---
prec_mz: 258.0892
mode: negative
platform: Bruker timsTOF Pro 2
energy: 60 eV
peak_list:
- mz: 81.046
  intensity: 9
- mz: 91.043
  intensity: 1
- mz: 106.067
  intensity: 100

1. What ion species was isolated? [M-H]-
2. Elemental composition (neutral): C13H13N3O3
3. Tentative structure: Cc1cc(C(=O)Nc2ccc(C(=O)O)c(C)c2)n[nH]1
